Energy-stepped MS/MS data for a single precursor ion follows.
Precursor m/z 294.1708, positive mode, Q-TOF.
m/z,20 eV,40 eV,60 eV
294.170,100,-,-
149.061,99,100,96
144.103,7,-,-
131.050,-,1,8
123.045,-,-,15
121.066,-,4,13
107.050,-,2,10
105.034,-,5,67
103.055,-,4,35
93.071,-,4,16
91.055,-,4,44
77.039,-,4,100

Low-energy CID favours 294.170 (C16H24NO4+), whereas high-energy CID favours 77.039 (C6H5+).
{"adduct": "[M+H]+", "fragments": "149.061 C9H9O2+, 123.045 C7H7O2+, 121.066 C8H9O+, 107.050 C7H7O+, 105.034 C7H5O+, 103.055 C8H7+, 93.071 C7H9+, 91.055 C7H7+", "formula": "C16H23NO4", "smiles": "c1(CN2CC(OC)CC2COC)cccc2c1OCCO2"}
